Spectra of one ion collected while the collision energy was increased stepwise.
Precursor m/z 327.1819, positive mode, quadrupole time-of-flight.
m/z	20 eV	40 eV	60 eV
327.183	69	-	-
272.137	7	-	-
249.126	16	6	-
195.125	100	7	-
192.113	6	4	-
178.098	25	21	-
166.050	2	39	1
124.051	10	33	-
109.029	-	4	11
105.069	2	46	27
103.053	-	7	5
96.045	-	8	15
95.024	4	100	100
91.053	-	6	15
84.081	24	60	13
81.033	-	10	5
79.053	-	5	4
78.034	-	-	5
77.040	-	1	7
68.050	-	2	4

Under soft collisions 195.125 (C9H15N4O+) leads; under hard collisions 95.024 (C4H3N2O+) leads.
ADDUCT	[M+H]+
FRAGMENTS	195.125 C9H15N4O+; 178.098 C9H12N3O+; 124.051 C5H6N3O+; 105.069 C8H9+; 96.045 C5H6NO+; 95.024 C4H3N2O+; 91.053 C7H7+; 84.081 C5H10N+
FORMULA	C18H22N4O2
SMILES	O=C(CCc1ccccc1)NC1CCN(C(=O)c2cc[nH]n2)CC1
